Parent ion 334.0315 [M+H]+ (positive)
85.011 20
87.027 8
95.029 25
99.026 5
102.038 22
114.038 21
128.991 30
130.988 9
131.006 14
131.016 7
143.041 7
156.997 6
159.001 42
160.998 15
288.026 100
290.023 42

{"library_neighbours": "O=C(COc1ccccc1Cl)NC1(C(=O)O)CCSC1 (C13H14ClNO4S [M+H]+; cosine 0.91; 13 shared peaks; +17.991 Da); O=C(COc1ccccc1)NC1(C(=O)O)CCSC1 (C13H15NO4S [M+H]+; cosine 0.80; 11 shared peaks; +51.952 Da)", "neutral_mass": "333.0238", "candidate_formulas": "C13H13ClFNO4S (+1.3 ppm), C13H11Cl2F2N3O (-1.5 ppm), C13H6F2N5O2P (+4.5 ppm); 93 CHNOPSFCl formulas within 10 ppm", "formula": "C13H13ClFNO4S", "fragments": "288.026 C12H12ClFNO2S+, 159.001 C7H5ClFO+, 128.991 C6H3ClF+", "groups": "carboxylic acid, amide, thioether, benzene ring, aryl fluoride, aryl chloride", "smiles": "O=C(COc1ccc(F)cc1Cl)NC1(C(=O)O)CCSC1", "name": "3-[2-(2-chloro-4-fluorophenoxy)acetamido]thiolane-3-carboxylic acid", "instrument": "Bruker timsTOF Pro 2", "collision_energy": "stepped 20/40/60 eV", "ccs": "169.0"}
